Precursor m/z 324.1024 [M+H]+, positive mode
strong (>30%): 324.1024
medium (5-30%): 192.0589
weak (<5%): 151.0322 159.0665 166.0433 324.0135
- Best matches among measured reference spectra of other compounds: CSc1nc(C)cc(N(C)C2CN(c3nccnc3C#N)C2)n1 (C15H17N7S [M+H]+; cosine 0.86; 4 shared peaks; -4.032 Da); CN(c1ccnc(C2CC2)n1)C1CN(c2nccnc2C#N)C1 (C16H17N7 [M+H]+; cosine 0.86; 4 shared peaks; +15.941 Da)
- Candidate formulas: C15H13N7S (-0.6 ppm), C10H20ClF2NO6 (+1.2 ppm), C16H19Cl2N3 (-1.5 ppm), C14H23ClFNS2 (+2.1 ppm), C10H16F2N5O3P (-2.3 ppm); 33 CHNOPSFCl formulas within 5 ppm
- Molecular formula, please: C15H13N7S
- Main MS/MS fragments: 192.0589 C9H10N3S+
- Which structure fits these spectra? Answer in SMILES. CN(c1ncnc2ccsc12)C1CN(c2nccnc2C#N)C1
- Which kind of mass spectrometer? Orbitrap ID-X
- Energy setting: 20% (normalized)
